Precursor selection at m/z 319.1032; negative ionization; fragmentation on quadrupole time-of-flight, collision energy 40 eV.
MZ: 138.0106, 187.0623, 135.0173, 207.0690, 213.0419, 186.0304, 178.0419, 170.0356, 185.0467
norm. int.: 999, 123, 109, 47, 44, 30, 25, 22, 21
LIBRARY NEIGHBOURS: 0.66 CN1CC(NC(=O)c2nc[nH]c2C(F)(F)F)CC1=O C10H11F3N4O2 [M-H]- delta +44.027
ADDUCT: [M-H]-
NEUTRAL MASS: 320.1096
FORMULA: C12H15F3N4O3
PRECURSOR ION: C12H14F3N4O3-
SMILES: CCOC(=O)N1CCC(NC(=O)c2nc[nH]c2C(F)(F)F)C1
